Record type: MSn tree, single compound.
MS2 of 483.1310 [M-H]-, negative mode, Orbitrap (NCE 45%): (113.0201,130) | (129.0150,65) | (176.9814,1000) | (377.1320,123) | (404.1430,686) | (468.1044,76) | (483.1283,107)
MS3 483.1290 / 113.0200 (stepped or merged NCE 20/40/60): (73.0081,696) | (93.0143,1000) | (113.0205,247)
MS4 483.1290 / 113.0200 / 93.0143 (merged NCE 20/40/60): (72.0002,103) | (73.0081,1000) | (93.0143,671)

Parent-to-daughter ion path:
C24H21F2N4O3S-, minus C18H18N4O3S gives C6H3F2-, minus FH gives C6H2F-
{"formula": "C24H22F2N4O3S", "class": "Benzimidazoles / Phenylbenzimidazoles", "smiles": "CC(C)NC(=O)c1ccc(-c2nc3cc(NS(=O)(=O)c4cc(F)cc(F)c4)ccc3n2C)cc1", "name": "4-[5-(3,5-DIFLUOROBENZENESULFONAMIDO)-1-METHYL-1H-1,3-BENZODIAZOL-2-YL]-N-(PROPAN-2-YL)BENZAMIDE"}
